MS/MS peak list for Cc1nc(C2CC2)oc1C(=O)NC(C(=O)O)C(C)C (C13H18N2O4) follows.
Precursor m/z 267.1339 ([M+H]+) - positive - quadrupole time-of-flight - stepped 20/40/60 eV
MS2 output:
strong (>30%): 221.1286 [C12H17N2O2+] 267.1347 [C13H19N2O4+]
medium (5-30%): 122.0606 [C7H8NO+] 124.0761 [C7H10NO+] 150.0552 [C8H8NO2+]
weak (<5%): 68.0506 [C4H6N+] 94.0658 [C6H8N+] 123.0685 [C7H9NO+]
CCS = 168.6
